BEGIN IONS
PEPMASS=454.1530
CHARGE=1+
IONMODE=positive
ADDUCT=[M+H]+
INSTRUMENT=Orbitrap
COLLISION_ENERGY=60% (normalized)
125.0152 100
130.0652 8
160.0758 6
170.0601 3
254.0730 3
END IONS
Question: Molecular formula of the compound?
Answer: C24H24ClN3O4
Question: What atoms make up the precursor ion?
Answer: C24H25ClN3O4+
Question: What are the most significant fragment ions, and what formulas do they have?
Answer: 170.0601 C11H8NO+, 160.0758 C10H10NO+, 130.0652 C9H8N+, 125.0152 C7H6Cl+
Question: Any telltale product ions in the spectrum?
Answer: 130.0652 = indolylmethyl (quinolinium), 125.0152 = chlorobenzyl
Question: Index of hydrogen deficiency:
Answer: 14
Question: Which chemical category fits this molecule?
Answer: Hybrid peptides
Question: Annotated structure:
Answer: COC(=O)C(Cc1c[nH]c2ccccc12)NC(=O)C1CC(=O)N(Cc2ccc(Cl)cc2)C1
